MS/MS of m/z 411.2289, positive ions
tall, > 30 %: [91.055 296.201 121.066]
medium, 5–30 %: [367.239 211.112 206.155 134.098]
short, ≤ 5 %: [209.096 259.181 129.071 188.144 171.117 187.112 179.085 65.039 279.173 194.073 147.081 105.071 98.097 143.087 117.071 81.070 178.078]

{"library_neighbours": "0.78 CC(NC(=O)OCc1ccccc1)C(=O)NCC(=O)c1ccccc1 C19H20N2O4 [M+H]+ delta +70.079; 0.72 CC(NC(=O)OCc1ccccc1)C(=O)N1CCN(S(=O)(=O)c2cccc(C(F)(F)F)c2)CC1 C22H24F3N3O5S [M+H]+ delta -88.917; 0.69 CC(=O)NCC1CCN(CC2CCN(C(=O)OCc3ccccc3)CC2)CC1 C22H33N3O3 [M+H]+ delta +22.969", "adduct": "[M+H]+", "candidate_formulas": "C24H30N2O4 (+2.6 ppm), C18H32F2N2O6 (-3.0 ppm), C21H34N2O4S (-5.6 ppm); 81 CHNOPSFCl formulas within 10 ppm", "formula": "C24H30N2O4", "fragments": "367.239 C23H31N2O2+, 121.066 C8H9O+, 91.055 C7H7+", "groups": "amide, methoxy, carbamate, benzene ring", "smiles": "COc1ccc(C2CCCCCN2C(=O)C(C)NC(=O)OCc2ccccc2)cc1", "instrument": "Bruker timsTOF Pro 2", "collision_energy": "20/40/60 eV combined", "ccs": "200.7"}
